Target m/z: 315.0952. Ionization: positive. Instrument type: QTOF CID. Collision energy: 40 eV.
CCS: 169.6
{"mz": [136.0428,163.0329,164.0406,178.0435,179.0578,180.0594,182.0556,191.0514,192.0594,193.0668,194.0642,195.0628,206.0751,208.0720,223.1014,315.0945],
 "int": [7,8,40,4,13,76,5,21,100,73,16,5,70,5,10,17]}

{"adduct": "[M+H]+", "formula": "C12H18N4O2S2", "fragments": "223.1014 C10H15N4S+; 206.0751 C10H12N3S+; 192.0594 C9H10N3S+; 180.0594 C8H10N3S+; 164.0406 C8H8N2S+", "smiles": "CCc1cc2c(NCCNS(=O)(=O)CC)ncnc2s1", "name": "N-[2-({6-ethylthieno[2,3-d]pyrimidin-4-yl}amino)ethyl]ethane-1-sulfonamide"}
